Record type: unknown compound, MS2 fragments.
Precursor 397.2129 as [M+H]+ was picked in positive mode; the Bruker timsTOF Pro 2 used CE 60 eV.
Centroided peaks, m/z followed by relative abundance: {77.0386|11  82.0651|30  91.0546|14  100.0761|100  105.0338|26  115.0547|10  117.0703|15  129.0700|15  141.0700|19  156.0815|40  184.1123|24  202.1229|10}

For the [M+H]+ case the neutral comes to 397.2129 - 1.0073 = 396.2056 Da.
With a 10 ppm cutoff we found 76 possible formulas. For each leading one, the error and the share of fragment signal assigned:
C16H28N8O2S +0.1 ppm, 100%
C20H29FN2O5 -1.1 ppm, 100%
C23H28N2O4 +1.8 ppm, 100%
Fragment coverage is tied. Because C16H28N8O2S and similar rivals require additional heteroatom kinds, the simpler C23H28N2O4 is chosen (+1.8 ppm; RDBE 11).
Sub-formulas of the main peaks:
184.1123 C13H14N+, loss of C10H15NO4
156.0815 C11H10N+, loss of C12H19NO4
141.0700 C11H9+, loss of C12H20N2O4
117.0703 C9H9+, loss of C14H20N2O4
105.0338 C7H5O+, loss of C16H24N2O3
100.0761 C5H10NO+, loss of C18H19NO3
82.0651 C5H8N+, loss of C18H21NO4
Fragment-to-structure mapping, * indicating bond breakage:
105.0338 *c1ccc(OC)cc1
Record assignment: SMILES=COc1ccc(OCCNC(=O)N2CCCC3OC(c4ccccc4)CC32)cc1; formula=C23H28N2O4
